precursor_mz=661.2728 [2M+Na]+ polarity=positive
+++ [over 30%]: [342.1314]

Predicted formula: C17H21NO5
Instrument: Bruker timsTOF Pro 2
Collision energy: 20/40/60 eV combined
Collision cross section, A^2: 245.7
